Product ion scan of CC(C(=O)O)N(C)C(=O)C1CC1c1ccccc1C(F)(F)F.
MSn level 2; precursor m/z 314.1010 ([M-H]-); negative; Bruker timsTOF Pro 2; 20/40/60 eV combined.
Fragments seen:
tall (over 30%): 270.1110 [C14H15F3NO-]	314.1007 [C15H15F3NO3-]
medium (5 to 30%): 68.9960 [CF3-]	145.0272 [C7H4F3-]	200.1079 [C13H14NO-]	211.0374 [C11H6F3O-]
short (up to 5%): 102.0565 [C4H8NO2-]	125.0399 [C10H5-]	142.0508 [C6H8NO3-]	145.0462 [C10H6F-]	159.0431 [C8H6F3-]	183.0428 [C10H6F3-]	185.0583 [C10H8F3-]	192.0400	210.0924 [C14H12NO-]	228.0641 [C11H9F3NO-]	242.1159 [C13H15F3N-]	250.1048 [C14H14F2NO-]	268.0950 [C14H13F3NO-]
CCS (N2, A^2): 169.3
